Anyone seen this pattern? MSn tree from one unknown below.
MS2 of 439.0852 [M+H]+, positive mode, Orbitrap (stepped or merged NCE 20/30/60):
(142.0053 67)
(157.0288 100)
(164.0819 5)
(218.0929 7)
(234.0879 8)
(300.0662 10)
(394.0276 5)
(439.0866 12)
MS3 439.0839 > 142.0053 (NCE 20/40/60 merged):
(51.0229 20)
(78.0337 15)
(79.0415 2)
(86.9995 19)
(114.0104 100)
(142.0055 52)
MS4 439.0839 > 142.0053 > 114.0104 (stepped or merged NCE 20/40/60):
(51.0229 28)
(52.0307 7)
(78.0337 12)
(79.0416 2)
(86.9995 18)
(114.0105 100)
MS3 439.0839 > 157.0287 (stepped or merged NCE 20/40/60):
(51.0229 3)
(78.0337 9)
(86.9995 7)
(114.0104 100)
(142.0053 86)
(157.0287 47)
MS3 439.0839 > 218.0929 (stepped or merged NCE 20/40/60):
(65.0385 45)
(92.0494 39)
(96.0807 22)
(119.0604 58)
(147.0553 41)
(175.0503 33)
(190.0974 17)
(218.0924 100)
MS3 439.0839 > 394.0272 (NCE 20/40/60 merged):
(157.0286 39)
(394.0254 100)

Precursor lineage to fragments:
C18H20ClN4O5S+ -(C12H15N3O4S)-> C6H5ClNO+ -(CO)-> C5H5ClN+
C18H20ClN4O5S+ -(C7H8ClNO3S)-> C11H12N3O2+
C18H20ClN4O5S+ -(C2H7N)-> C16H13ClN3O5S+
Formula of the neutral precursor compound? C18H19ClN4O5S
Tentative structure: COc1ccc(Cl)cc1NS(=O)(=O)c1cc(-c2[nH]ncc2C(=O)N(C)C)oc1C
Which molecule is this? 5-{4-[(5-CHLORO-2-METHOXYPHENYL)SULFAMOYL]-5-METHYLFURAN-2-YL}-N,N-DIMETHYL-1H-PYRAZOLE-4-CARBOXAMIDE
